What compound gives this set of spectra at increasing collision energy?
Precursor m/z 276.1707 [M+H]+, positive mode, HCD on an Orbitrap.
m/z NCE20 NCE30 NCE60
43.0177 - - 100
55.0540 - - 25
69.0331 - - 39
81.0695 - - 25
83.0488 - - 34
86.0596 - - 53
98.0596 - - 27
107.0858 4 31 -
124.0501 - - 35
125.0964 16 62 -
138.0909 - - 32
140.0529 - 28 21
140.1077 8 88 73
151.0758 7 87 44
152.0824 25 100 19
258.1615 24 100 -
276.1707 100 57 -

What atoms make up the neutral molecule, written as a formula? C15H21N3O2. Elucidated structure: CCc1[nH]nc(NC(=O)c2cc(C(C)C)oc2C)c1C.
